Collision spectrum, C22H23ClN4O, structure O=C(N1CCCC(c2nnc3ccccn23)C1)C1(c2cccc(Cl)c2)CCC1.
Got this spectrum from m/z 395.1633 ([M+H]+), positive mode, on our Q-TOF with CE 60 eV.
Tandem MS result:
tall: [125.016 [C7H6Cl+],129.071 [C10H9+],130.078 [C10H10+],137.016 [C8H6Cl+],174.104]
medium: [101.039 [C8H5+],102.047 [C8H6+],115.055 [C9H7+],127.055 [C10H7+],128.063 [C10H8+],132.056 [C7H6N3+],133.064 [C9H9O+],134.072 [C7H8N3+],146.072 [C8H8N3+],165.048 [C10H10Cl+],203.130]
Collision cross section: 183.3
